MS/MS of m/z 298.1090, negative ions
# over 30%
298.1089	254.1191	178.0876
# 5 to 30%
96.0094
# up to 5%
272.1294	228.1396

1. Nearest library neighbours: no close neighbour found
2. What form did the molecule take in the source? [M-H]-
3. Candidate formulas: C17H17NO4 (+1.7 ppm), C12H17F4NO3 (+6.1 ppm), C12H26ClNOS2 (+6.2 ppm), C7H19Cl2N9 (+7.5 ppm), C8H16F3N7S (+7.6 ppm); 34 CHNOPSFCl formulas within 10 ppm
4. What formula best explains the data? C17H17NO4
5. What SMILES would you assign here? CC1=CC(C)C2C(=O)N(c3ccc(C(=O)O)cc3)C(=O)C2C1
6. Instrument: Bruker timsTOF Pro 2
7. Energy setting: 20/40/60 eV combined
8. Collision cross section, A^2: 181.6
